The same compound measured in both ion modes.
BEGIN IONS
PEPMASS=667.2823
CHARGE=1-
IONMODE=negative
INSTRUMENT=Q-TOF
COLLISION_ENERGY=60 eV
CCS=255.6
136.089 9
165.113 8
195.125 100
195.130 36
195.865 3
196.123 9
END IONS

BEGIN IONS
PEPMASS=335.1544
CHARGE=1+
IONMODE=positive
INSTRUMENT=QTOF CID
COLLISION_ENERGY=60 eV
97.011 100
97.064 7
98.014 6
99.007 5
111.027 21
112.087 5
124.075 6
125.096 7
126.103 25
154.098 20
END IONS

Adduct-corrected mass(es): 334.1448 from 667.2823 as [2M-H]-; 334.1471 from 335.1544 as [M+H]+.
Deduce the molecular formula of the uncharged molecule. C16H22N4O2S
Major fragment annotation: from the [2M-H]- precursor, 195.125 C9H15N4O-, 136.089 C7H10N3-
Q: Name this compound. 1-[2-(3-propyl-1H-1,2,4-triazol-5-yl)morpholin-4-yl]-3-(thiophen-3-yl)propan-1-one
Assigned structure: CCCc1n[nH]c(C2CN(C(=O)CCc3ccsc3)CCO2)n1
